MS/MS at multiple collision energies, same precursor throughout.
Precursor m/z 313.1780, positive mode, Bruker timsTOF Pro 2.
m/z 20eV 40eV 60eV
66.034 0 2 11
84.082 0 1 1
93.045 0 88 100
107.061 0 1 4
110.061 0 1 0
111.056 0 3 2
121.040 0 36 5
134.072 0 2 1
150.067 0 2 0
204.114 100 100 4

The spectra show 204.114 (C11H14N3O+) as the strongest signal at low energy, with 93.045 (C5H5N2+) taking its place at high energy.
By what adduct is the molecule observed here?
[M+H]+
Assigned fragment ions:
204.114 C11H14N3O+; 121.040 C6H5N2O+; 93.045 C5H5N2+; 66.034 C4H4N+
Formula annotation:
C16H20N6O
Output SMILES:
Cc1cnc(C(=O)N2CCCC2Cn2cc(C3CC3)nn2)cn1
